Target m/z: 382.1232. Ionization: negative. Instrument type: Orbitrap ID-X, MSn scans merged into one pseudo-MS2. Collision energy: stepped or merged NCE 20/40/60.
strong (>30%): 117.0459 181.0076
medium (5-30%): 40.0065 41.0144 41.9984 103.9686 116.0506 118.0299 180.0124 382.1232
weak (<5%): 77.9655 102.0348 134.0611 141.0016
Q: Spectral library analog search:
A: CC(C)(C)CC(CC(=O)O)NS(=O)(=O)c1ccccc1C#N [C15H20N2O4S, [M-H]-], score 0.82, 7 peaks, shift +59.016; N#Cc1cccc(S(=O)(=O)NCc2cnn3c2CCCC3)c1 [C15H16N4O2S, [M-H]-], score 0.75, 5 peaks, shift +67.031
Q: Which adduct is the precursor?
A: [M-H]-
Q: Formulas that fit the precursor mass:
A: C11H23FN7O3PS (0.0 ppm), C20H21N3O3S (+0.3 ppm), C19H23ClFNO4 (+1.3 ppm), C13H24ClFN5O3P (+4.0 ppm), C20H24ClF2NS (+4.9 ppm); 60 CHNOPSFCl formulas within 5 ppm
Q: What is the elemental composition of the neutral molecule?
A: C20H21N3O3S
Q: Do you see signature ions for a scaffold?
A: 41.9984 = cyanate
Q: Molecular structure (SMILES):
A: C1CC(N=C2NS(=O)(=O)c3ccccc32)CCN1C(=O)c1ccc(C)cc1
